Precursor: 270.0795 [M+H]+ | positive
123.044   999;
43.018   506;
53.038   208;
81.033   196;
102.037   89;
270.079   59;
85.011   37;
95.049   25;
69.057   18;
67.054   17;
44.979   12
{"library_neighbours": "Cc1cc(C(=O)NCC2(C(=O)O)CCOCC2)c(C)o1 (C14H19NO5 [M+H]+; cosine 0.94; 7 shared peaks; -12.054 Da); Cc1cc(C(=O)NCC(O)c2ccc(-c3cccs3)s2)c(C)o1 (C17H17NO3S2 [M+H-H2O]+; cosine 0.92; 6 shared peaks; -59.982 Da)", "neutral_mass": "269.0722", "formula": "C12H15NO4S", "fragments": "123.044 C7H7O2+; 53.038 C4H5+; 43.018 C2H3O+", "groups": "carboxylic acid; amide; thioether; furan", "smiles": "Cc1cc(C(=O)NC2(C(=O)O)CCSC2)c(C)o1", "instrument": "Orbitrap ID-X, MSn scans merged into one pseudo-MS2", "collision_energy": "stepped or merged NCE 15/20/40/60"}
